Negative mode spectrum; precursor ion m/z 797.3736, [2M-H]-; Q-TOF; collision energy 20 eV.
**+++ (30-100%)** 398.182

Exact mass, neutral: 399.1907
MolecularFormula: C20H25N5O4
IHD? 11
